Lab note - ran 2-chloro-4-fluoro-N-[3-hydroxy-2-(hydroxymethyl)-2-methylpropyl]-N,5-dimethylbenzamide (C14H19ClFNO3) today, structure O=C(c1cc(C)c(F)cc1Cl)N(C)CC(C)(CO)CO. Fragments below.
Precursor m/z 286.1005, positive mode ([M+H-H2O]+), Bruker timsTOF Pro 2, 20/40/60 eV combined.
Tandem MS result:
83.0291:2  107.0301:13  108.0376:8  116.9910:4  143.0065:34
171.0014:100  286.1007:62
